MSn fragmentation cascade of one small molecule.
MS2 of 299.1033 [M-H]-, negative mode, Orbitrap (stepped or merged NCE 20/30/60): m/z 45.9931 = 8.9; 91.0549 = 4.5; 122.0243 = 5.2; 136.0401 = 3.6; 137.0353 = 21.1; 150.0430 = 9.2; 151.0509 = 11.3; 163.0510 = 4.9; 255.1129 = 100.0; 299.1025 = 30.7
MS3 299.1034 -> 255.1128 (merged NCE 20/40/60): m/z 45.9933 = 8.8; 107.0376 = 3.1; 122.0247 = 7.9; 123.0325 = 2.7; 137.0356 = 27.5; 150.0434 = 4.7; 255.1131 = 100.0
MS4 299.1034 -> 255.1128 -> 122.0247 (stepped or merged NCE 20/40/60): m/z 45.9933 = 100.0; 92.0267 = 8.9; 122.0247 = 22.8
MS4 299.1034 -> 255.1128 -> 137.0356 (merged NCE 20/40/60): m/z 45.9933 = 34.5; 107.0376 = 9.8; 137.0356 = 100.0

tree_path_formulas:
C16H15N2O4- -(CO2)-> C15H15N2O2- -(C9H11N)-> C6H4NO2-
C16H15N2O4- -(CO2)-> C15H15N2O2- -(C9H10)-> C6H5N2O2-
Q: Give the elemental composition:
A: C16H16N2O4
Q: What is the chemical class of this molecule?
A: Benzene and substituted derivatives / Benzoic acids and derivatives
Q: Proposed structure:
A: O=C(O)c1cc([N+](=O)[O-])ccc1NCCCc1ccccc1
Q: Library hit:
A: NPPB
